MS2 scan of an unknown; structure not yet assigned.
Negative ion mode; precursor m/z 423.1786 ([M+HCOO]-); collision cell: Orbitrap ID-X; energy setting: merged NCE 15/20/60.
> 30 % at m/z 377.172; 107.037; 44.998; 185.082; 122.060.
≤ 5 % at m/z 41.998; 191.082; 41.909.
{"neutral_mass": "378.1804", "precursor_ion": "C21H23N6O4-", "fragments": "377.172 C20H21N6O2-, 41.998 CNO-", "neutral_losses": "CH2O2 (formic acid from the adduct) to 377.172", "diagnostic_ions": "41.998 = cyanate", "formula": "C20H22N6O2", "rdbe": "13", "groups": "methoxy; urea; benzene ring; pyrazole", "smiles": "COc1ccccc1NC(=O)NCCn1nc(-c2cnccn2)cc1C1CC1"}
